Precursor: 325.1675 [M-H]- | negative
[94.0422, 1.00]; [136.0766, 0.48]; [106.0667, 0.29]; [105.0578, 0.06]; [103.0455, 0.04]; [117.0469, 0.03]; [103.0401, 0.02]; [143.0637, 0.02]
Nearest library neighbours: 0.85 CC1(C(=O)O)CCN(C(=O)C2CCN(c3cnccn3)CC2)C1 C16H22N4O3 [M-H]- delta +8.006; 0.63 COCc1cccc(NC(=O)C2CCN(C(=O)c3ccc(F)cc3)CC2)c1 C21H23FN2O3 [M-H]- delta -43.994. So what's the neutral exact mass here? 326.1743. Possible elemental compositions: C18H22N4O2 (+1.5 ppm), C15H23FN4O3 (-2.0 ppm), C17H27ClN2O2 (-4.1 ppm), C15H28F2O3S (+6.3 ppm), C15H32ClO3P (-9.1 ppm); 34 CHNOPSFCl formulas within 10 ppm. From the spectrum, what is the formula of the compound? C18H22N4O2. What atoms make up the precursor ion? C18H21N4O2-. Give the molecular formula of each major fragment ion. 136.0766 C8H10NO-; 106.0667 C7H8N-; 94.0422 C4H4N3-. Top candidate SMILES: c1ccnc(N2CCC(C(=O)Nc3cccc(COC)c3)CC2)n1. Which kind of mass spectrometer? Bruker timsTOF Pro 2. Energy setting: 60 eV. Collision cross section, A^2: 189.5.
